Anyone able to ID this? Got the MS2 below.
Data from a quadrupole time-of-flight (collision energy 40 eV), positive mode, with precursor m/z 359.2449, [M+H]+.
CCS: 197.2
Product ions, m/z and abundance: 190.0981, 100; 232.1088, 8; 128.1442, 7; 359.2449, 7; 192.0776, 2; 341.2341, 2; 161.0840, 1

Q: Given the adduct [M+H]+, what is the neutral mass? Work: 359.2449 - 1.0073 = 358.2376 Da.
Filtering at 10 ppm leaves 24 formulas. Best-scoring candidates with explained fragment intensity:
C11H32FN8O2P +1.8 ppm, 100%
C20H30N4O2 +2.1 ppm, 100%
C18H35N2O3P -2.5 ppm, 100%
C19H35ClN2O2 -3.0 ppm, 100%
C15H31ClN8 +4.5 ppm, 98%
Coverage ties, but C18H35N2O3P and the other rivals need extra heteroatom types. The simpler C20H30N4O2 is right (+2.1 ppm; RDBE 8).
Subformula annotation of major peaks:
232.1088 C12H14N3O2+, loss of C8H17N
190.0981 C10H12N3O+, loss of C10H19NO
128.1442 C8H18N+, loss of C12H13N3O2
Possible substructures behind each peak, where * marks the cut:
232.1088 *C(=O)CCc1c(C)nc2c(c1C)c(=O)[nH]n2C
190.0981 *Cc1c(C)nc2c(c1C)c(=O)[nH]n2C
128.1442 *N1CCC(CC(C)C)C1
Correct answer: Cc1nc2c(c(C)c1CCC(=O)N1CCC(CC(C)C)C1)c(=O)[nH]n2C with formula C20H30N4O2
